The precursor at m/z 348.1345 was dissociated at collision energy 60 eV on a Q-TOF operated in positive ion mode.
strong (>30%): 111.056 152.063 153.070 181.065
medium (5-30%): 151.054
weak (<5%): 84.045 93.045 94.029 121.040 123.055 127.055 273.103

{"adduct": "[M+H]+", "formula": "C20H17N3O3", "name": "2-({[1,1'-biphenyl]-4-yl}formamido)-N-(4-hydroxypyridin-3-yl)acetamide", "smiles": "c1ccc(-c2ccc(C(=O)NCC(=O)Nc3cnccc3O)cc2)cc1"}
